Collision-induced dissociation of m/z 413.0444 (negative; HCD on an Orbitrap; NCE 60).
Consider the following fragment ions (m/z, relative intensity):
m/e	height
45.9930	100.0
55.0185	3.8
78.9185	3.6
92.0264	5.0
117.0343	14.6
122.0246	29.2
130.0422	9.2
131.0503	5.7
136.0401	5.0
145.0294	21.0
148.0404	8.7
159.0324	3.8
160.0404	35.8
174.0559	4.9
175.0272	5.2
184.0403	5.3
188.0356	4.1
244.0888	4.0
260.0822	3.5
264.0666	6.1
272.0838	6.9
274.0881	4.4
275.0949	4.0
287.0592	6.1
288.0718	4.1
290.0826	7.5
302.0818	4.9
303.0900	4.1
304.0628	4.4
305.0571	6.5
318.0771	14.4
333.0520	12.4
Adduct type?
[M-H]-
Composition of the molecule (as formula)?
C19H14N2O7S
Which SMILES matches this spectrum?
O=C1C(=Cc2ccc([N+](=O)[O-])cc2)CS(=O)(=O)CC1=Cc1ccc([N+](=O)[O-])cc1
